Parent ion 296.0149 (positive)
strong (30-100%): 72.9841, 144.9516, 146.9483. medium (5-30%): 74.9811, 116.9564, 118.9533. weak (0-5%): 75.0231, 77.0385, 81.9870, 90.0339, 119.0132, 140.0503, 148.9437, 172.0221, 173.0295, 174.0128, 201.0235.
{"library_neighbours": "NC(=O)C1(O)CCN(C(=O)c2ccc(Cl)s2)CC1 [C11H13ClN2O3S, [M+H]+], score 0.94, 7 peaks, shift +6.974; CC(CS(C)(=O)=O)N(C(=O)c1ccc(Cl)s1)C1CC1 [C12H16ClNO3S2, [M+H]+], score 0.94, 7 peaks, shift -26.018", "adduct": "[M+H]+", "formula": "C13H10ClNO3S", "precursor_ion": "C13H11ClNO3S+", "fragments": "144.9516 C5H2ClOS+, 116.9564 C4H2ClS+", "name": "methyl 3-(5-chlorothiophene-2-amido)benzoate", "smiles": "COC(=O)c1cccc(NC(=O)c2ccc(Cl)s2)c1", "instrument": "Bruker timsTOF Pro 2", "collision_energy": "60 eV", "ccs": "166.9"}
